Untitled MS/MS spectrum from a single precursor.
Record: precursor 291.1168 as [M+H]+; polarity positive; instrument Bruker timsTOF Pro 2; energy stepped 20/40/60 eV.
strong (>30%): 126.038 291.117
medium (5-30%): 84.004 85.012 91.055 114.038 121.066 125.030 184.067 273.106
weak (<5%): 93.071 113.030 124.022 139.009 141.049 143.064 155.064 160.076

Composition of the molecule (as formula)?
C15H18N2O2S
Structure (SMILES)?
Cc1nc(CCNC(=O)COc2ccccc2C)cs1
Known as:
N-[2-(2-methyl-1,3-thiazol-4-yl)ethyl]-2-(2-methylphenoxy)acetamide
